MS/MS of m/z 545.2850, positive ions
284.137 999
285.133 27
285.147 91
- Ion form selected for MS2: [2M+Na]+
- Elemental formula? C14H19N3O2
- Exercise: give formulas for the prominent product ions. 284.137 C14H19N3NaO2+
- MS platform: Bruker timsTOF Pro 2
- CE: 40 eV
- CCS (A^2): 239.8
